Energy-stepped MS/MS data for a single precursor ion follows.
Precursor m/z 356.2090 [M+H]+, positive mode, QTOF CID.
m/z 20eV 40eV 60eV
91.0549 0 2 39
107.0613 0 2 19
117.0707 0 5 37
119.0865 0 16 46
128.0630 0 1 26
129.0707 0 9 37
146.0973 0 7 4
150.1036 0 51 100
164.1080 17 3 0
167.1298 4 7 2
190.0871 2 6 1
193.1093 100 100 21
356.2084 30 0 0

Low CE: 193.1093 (C9H13N4O+) most intense. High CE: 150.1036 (C8H12N3+) most intense.
FRAGMENTS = 193.1093 C9H13N4O+; 164.1080 C10H14NO+; 150.1036 C8H12N3+; 129.0707 C10H9+; 128.0630 C10H8+; 119.0865 C9H11+; 117.0707 C9H9+; 107.0613 C6H7N2+
FORMULA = C19H25N5O2
SMILES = C(=O)(NCc1cc(C)nc(N(C)C)n1)N1CCc2ccccc2C1CO
